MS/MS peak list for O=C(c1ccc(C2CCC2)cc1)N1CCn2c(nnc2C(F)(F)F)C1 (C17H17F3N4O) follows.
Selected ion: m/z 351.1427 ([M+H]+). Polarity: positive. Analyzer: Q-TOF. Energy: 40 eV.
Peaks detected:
**low (below 5%)** 351.142
**mid (5-30%)** 103.055 323.112
**high (above 30% of base peak)** 131.050 159.081
